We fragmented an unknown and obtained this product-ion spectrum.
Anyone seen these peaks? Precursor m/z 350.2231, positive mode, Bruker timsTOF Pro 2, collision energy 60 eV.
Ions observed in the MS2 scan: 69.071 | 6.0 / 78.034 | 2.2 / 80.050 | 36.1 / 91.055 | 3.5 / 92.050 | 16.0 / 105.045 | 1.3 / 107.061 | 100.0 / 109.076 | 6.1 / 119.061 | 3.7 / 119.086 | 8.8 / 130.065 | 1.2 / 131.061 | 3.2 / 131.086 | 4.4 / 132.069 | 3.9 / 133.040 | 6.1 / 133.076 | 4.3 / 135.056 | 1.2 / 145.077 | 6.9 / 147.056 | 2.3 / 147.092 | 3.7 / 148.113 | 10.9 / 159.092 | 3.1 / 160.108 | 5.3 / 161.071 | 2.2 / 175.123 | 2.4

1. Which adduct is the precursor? [M+H]+
2. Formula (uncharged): C22H27N3O
3. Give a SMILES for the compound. c1(NC(=O)C(C)C2CC2)ncccc1CN1CCc2ccccc2CC1
